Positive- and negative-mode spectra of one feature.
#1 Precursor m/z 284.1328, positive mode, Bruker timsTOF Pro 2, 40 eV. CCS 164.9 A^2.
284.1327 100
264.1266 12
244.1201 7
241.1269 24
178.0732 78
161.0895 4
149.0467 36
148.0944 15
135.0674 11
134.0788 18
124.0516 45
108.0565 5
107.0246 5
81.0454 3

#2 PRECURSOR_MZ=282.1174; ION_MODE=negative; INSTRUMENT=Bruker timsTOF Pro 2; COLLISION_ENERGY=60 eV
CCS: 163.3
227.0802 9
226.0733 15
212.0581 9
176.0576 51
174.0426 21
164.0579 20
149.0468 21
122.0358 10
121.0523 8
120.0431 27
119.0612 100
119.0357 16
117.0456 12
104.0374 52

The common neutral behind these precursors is 283.1255 from 284.1328 as [M+H]+, 283.1247 from 282.1174 as [M-H]-.
1. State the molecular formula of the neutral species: C12H15F2N5O
2. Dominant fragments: from the [M+H]+ precursor, 264.1266 C12H15FN5O+; 244.1201 C12H14N5O+; 178.0732 C7H8N5O+; 149.0467 C6H5N4O+; 134.0788 C6H10F2N+
3. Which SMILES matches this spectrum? CC1CN(c2nc3c(cnn3C)c(=O)[nH]2)CCC1(F)F
